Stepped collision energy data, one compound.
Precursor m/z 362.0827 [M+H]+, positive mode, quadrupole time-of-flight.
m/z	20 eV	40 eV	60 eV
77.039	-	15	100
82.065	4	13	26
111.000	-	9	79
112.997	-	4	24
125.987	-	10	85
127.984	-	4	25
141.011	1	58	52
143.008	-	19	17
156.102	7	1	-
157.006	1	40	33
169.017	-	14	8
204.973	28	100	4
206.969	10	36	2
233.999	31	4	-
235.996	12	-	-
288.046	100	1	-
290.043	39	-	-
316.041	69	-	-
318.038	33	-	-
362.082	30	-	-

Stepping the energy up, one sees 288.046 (C12H15ClNO3S+) lose its lead to 77.039 (C6H5+).
Annotated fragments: 316.041 C13H15ClNO4S+; 288.046 C12H15ClNO3S+; 233.999 C8H9ClNO3S+; 204.973 C7H6ClO3S+; 141.011 C7H6ClO+; 111.000 C6H4Cl+; 82.065 C5H8N+; 77.039 C6H5+. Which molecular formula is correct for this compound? C15H20ClNO5S. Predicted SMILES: CCOC(=O)C1CCN(S(=O)(=O)c2ccc(Cl)c(OC)c2)CC1. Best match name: ethyl 1-(4-chloro-3-methoxybenzenesulfonyl)piperidine-4-carboxylate.
